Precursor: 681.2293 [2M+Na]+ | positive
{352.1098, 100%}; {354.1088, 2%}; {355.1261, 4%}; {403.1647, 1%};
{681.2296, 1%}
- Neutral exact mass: 329.1198
- Best-fit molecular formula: C17H19N3O2S
- Instrument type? Bruker timsTOF Pro 2
- Energy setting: 20 eV
- CCS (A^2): 256.9
